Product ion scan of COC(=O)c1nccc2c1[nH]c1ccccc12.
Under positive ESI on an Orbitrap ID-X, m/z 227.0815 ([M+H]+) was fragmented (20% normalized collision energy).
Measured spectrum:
strong (>30%): 185.0710 213.0658 227.0815
weak (<5%): 167.0607
